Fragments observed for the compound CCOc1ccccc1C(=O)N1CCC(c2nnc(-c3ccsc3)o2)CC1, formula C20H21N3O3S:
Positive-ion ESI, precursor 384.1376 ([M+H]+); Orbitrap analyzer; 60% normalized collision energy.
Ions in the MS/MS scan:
          mz    Abundance          Ion
--------------------------------------
     149.060           14      C9H9O2+
     131.050           20       C9H7O+
     121.065          100       C8H9O+
     121.029           61      C7H5O2+
     103.054           11        C8H7+
      93.070           22        C7H9+
      91.054            7        C7H7+
      55.018            7       C3H3O+
